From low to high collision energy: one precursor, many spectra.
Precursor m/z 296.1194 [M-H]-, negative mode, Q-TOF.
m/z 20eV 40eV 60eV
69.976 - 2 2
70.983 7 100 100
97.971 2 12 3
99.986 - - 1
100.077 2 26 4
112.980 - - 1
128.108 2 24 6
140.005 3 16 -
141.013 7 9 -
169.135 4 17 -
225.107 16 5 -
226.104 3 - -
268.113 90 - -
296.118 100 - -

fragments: 169.135 C9H17N2O-, 128.108 C7H14NO-, 100.077 C5H10NO-
formula: C12H19N5O2S
smiles: CC(C)(C)C(=O)N1CCN(C(=O)Nc2cnns2)CC1
